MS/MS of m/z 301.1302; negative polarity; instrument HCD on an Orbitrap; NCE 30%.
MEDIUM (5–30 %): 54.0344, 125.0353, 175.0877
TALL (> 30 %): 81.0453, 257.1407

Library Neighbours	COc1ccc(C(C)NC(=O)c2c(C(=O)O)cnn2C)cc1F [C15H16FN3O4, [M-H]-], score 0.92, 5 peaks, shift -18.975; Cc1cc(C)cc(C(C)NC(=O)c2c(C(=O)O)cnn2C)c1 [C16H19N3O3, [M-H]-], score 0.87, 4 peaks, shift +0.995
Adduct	[M-H]-
Formula	C15H18N4O3
Precursor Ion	C15H17N4O3-
Smiles	Cc1c(NC(=O)c2c(C(=O)O)cnn2C)cccc1N(C)C
